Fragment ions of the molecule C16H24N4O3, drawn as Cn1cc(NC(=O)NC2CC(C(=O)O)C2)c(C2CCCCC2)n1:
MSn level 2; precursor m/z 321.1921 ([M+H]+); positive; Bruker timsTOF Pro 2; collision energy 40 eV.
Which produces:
strong (>30%): 124.0511 [C5H6N3O+] 206.1296 [C11H16N3O+]
medium (5-30%): 83.0858 [C6H11+] 98.0717 [C4H8N3+]
weak (<5%): 98.0602 [C5H8NO+] 149.1079 [C9H13N2+] 163.1234 [C10H15N2+] 239.1143 [C10H15N4O3+]
Collision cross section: 184.1
